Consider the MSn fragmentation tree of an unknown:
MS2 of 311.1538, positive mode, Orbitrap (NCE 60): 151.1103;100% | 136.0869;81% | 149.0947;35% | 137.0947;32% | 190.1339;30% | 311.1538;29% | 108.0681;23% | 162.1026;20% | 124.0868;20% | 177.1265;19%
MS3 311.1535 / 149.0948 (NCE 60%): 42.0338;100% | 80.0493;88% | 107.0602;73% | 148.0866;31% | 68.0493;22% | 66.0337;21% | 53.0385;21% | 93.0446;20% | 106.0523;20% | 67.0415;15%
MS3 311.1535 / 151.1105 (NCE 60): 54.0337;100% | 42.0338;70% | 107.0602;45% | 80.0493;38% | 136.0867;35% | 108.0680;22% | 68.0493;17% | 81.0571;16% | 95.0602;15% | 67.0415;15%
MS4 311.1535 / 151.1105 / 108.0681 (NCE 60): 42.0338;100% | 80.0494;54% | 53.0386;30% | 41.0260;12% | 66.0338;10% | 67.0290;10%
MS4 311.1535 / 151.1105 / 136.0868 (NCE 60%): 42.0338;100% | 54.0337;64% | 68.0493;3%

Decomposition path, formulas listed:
C14H23N4O2S+, minus C6H12NO2S gives C8H11N3+
C14H23N4O2S+, minus C6H10NO2S gives C8H13N3+, minus C2H5N gives C6H8N2+
C14H23N4O2S+, minus C6H10NO2S gives C8H13N3+, minus CH3 gives C7H10N3+
1. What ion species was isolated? [M+H]+
2. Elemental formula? C14H22N4O2S
3. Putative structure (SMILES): Cc1cc(N2CCCC(NS(=O)(=O)C3CC3)C2)nc(C)n1
